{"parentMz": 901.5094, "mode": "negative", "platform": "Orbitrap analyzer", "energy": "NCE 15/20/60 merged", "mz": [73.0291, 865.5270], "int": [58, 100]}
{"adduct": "[M+Cl]-", "formula": "C47H78O14", "fragments": "73.0291 C3H5O2-", "class": "Fatty Acyls / Fatty acids and conjugates", "np_class": "Polyketides > Polyethers", "groups": "carboxylic acid, ketone, alcohol, methoxy", "name": "Dianemycin", "smiles": "C1(OC2CC(C3(C)CCC4(CC(O)C(C)C(C(C)C=C(C)C(=O)C(C)CC(C)C(=O)O)O4)O3)OC3(OC(C4OC(O)(CO)C(C)CC4C)CC3C)C2C)CCC(OC)C(C)O1", "main_genus": "Streptomyces"}
